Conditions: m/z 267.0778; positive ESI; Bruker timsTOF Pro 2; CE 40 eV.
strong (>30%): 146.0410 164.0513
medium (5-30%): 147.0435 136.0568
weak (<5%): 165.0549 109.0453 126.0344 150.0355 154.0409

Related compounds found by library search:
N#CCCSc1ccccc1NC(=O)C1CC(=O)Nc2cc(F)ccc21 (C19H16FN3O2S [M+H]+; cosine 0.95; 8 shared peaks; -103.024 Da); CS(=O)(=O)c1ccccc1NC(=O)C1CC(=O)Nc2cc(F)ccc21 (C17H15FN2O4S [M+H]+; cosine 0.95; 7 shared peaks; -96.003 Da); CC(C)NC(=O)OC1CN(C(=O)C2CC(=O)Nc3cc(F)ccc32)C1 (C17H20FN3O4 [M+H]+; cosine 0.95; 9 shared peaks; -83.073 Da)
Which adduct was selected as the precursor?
[M+H]+
Formula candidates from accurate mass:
C12H11FN2O4 (+0.9 ppm), C9H12F2N2O5 (-3.4 ppm), C15H10N2O3 (+5.2 ppm), C10H16FO5P (-5.3 ppm); 32 CHNOPSFCl formulas within 10 ppm
Molecular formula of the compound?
C12H11FN2O4
Mass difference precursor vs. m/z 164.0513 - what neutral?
C3H5NO3
Can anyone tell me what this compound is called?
2-[(7-fluoro-2-oxo-1,2,3,4-tetrahydroquinolin-4-yl)formamido]acetic acid
Candidate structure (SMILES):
c12ccc(F)cc1NC(=O)CC2C(=O)NCC(=O)O
